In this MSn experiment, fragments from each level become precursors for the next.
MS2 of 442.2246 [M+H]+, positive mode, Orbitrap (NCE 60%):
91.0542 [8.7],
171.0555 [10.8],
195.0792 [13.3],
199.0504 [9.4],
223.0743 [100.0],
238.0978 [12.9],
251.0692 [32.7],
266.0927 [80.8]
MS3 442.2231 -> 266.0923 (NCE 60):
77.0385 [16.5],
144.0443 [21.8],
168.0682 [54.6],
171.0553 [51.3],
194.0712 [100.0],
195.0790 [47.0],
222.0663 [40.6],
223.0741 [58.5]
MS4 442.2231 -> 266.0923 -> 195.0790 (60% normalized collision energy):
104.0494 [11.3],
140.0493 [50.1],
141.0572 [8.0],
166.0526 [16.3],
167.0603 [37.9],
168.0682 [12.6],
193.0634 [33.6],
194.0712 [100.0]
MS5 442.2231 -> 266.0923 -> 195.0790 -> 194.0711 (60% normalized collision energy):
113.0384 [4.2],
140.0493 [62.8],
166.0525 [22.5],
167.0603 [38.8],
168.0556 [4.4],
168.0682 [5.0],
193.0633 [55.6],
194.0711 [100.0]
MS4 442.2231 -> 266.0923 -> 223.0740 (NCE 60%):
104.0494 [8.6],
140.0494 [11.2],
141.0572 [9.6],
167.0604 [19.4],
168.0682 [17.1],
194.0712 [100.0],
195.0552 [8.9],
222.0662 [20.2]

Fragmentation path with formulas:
C26H28N5O2+ -(C11H16N2)-> C15H12N3O2+ -(C3H3O2)-> C12H9N3+ -(H)-> C12H8N3+
C26H28N5O2+ -(C11H16N2)-> C15H12N3O2+ -(C2H3O)-> C13H9N3O+
Formula	C26H27N5O2
Smiles	COc1ccc(-n2ncc(C(=O)N3CCN(Cc4ccccc4)CC3)c2-n2cccc2)cc1
